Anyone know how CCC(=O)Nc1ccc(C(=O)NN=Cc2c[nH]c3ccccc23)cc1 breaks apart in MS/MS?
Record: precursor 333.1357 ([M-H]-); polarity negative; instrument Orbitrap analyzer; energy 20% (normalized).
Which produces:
41.9980:21 (CNO-)
141.0453:158 (C9H5N2-)
277.1091:30 (C16H13N4O-)
333.1357:999 (C19H17N4O2-)
